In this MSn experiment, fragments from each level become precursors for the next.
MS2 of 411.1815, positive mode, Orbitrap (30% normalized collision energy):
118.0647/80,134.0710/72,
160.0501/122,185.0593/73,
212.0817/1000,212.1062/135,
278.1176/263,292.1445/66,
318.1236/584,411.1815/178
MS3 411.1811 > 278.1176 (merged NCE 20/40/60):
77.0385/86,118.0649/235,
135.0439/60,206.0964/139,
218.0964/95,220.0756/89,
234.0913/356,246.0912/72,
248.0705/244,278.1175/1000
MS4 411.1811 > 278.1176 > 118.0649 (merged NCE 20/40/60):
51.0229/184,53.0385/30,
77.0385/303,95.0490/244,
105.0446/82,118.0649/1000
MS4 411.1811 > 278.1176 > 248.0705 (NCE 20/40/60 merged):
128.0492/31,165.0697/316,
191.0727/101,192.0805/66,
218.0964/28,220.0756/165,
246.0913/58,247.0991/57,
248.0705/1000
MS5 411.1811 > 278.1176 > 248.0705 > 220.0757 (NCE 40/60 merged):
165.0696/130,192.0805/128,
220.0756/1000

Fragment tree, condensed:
C25H23N4O2+ -(C7H7N3)-> C18H16NO2+ -(C10H8O2)-> C8H8N+
C25H23N4O2+ -(C7H7N3)-> C18H16NO2+ -(C2H6)-> C16H10NO2+ -(CO)-> C15H10NO+
{"adduct": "[M+H]+", "formula": "C25H22N4O2", "smiles": "COc1ccccc1C1C(C(=O)Nc2ccccc2)=C(C)Nc2nc3ccccc3n21"}
